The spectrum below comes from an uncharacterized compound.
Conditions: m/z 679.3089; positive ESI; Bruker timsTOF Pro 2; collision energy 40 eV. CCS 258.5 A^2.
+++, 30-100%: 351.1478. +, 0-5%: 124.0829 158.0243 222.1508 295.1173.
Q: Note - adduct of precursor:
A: [2M+Na]+
Q: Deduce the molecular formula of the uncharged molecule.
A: C19H21FN2O2
Q: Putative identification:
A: 2-{[3-(3-fluorophenyl)-2,2-dimethylpyrrolidin-1-yl]methyl}pyridine-3-carboxylic acid
Q: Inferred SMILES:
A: CC1(C)C(c2cccc(F)c2)CCN1Cc1ncccc1C(=O)O
